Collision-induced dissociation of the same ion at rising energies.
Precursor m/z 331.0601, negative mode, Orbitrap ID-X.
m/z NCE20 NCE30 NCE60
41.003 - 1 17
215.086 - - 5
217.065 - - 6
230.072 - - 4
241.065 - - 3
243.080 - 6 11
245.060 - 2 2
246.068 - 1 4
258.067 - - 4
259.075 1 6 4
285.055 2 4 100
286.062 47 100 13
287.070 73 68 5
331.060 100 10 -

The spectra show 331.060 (C20H11O5-) as the strongest signal at low energy, with 285.055 (C19H9O3-) taking its place at high energy.
Which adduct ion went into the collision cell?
[M-H]-
Annotate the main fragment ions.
287.070 C19H11O3-; 286.062 C19H10O3-; 285.055 C19H9O3-; 243.080 C18H11O-; 41.003 C2HO-
Suggest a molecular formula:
C20H12O5
Report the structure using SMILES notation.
O=C1OC2(c3ccc(O)cc3Oc3cc(O)ccc32)c2ccccc21
Proposed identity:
fluorescein
